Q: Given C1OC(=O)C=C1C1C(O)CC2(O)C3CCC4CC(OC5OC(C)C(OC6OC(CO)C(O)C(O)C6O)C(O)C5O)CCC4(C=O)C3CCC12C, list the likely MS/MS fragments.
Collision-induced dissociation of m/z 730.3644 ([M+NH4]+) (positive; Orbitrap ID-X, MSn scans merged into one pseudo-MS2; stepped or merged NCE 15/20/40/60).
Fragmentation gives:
71.0489[5] <C4H7O+>
83.0488[4] <C5H7O+>
85.0280[5] <C4H5O2+>
111.0438[12] <C6H7O2+>
129.0544[9] <C6H9O3+>
145.0494[4] <C6H9O4+>
147.0650[4] <C6H11O4+>
237.0763[5] <C12H13O5+>
255.0865[5] <C12H15O6+>
273.0967[5] <C12H17O7+>
351.1953[3] <C23H27O3+>
369.2065[100] <C23H29O4+>
